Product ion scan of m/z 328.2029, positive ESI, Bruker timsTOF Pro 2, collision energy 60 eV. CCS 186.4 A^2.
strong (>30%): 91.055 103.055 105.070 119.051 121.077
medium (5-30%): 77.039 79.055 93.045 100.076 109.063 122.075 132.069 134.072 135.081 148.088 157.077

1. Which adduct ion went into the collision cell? [M+H]+
2. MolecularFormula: C19H25N3O2
3. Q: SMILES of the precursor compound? COCc1ccc(CNc2cccnc2N2CCC(O)CC2)cc1
4. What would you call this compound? 1-[3-({[4-(methoxymethyl)phenyl]methyl}amino)pyridin-2-yl]piperidin-4-ol
